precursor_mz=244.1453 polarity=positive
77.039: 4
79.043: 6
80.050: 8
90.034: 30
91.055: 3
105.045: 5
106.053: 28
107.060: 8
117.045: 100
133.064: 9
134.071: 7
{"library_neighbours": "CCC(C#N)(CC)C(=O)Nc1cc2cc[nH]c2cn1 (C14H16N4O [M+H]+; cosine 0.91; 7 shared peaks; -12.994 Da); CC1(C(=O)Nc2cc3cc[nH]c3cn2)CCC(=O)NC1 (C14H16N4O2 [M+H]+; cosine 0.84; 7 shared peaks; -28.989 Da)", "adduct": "[M+H]+", "candidate_formulas": "C6H19ClFN7 (+2.4 ppm), C14H17N3O (+3.5 ppm), C13H22ClNO (-4.0 ppm); 8 CHNOPSFCl formulas within 10 ppm", "formula": "C14H17N3O", "fragments": "134.071 C7H8N3+; 117.045 C7H5N2+; 90.034 C6H4N+; 80.050 C5H6N+; 77.039 C6H5+", "groups": "amide, pyridine", "smiles": "C=C(C)CC(C)C(=O)Nc1cc2cc[nH]c2cn1", "name": "2,4-dimethyl-N-{1H-pyrrolo[2,3-c]pyridin-5-yl}pent-4-enamide", "instrument": "Bruker timsTOF Pro 2", "collision_energy": "60 eV"}
